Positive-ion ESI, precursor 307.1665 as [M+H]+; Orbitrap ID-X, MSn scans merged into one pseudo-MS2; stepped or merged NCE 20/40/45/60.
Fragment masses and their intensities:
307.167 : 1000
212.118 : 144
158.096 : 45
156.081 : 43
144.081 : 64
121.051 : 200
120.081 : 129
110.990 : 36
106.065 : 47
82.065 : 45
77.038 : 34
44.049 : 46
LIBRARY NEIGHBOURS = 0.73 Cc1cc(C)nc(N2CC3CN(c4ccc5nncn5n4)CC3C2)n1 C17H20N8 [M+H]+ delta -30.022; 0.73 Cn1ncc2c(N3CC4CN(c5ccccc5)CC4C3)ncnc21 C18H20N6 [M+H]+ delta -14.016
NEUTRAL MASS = 306.1593
FORMULA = C17H18N6
FRAGMENTS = 158.096 C11H12N+, 156.081 C11H10N+, 144.081 C10H10N+, 121.051 C5H5N4+, 120.081 C8H10N+, 106.065 C7H8N+, 82.065 C5H8N+, 44.049 C2H6N+
DIAGNOSTIC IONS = 77.038 = phenyl
SMILES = c1ccc(N2CC3CN(c4ccc5nncn5n4)CC3C2)cc1
